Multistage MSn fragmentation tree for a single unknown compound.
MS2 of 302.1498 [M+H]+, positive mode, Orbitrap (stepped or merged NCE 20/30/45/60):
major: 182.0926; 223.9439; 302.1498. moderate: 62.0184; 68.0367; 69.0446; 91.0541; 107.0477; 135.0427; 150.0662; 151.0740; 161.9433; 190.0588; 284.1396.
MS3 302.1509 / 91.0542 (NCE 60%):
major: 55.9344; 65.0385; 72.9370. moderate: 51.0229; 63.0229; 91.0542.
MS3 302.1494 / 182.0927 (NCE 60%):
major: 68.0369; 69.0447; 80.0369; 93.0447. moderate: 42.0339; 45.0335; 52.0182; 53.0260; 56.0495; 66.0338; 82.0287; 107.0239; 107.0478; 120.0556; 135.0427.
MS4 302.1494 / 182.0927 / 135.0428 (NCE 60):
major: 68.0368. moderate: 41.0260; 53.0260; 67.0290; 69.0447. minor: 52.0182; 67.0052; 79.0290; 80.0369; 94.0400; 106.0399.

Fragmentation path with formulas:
C16H20N3O3+, minus C9H13N3O3 gives C7H7+
C16H20N3O3+, minus C8H8O gives C8H12N3O2+, minus C2H7O gives C6H5N3O+
Formula	C16H19N3O3
Smiles	COCc1nc(OC)cc(N2CC(O)(c3ccccc3)C2)n1
